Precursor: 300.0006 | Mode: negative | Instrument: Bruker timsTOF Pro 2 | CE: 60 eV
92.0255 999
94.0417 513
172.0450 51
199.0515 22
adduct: [M-H]-
formula: C11H9ClFN3O2S
precursor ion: C11H8ClFN3O2S-
fragments: 92.0255 C4H2N3-
rdbe: 8
smiles: Cc1cc(S(=O)(=O)Nc2ncccn2)c(Cl)cc1F
name: 2-chloro-4-fluoro-5-methyl-N-(pyrimidin-2-yl)benzene-1-sulfonamide
